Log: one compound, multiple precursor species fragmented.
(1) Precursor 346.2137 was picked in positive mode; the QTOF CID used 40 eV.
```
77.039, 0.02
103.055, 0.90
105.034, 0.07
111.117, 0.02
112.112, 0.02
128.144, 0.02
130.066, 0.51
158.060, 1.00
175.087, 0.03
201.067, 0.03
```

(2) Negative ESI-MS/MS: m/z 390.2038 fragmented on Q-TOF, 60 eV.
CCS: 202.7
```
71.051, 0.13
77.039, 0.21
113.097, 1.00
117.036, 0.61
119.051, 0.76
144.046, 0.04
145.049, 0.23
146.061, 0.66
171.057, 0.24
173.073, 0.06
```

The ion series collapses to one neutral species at 345.2064 from 346.2137 as [M+H]+; 345.2056 from 390.2038 as [M+HCOO]-.
{"formula": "C19H27N3O3", "fragments": "from the [M+H]+ precursor, 201.067 C11H9N2O2+, 175.087 C10H11N2O+, 158.060 C10H8NO+, 130.066 C9H8N+", "smiles": "CC(C)C(O)C(C)(C)CNC(=O)NCc1coc(-c2ccccc2)n1"}
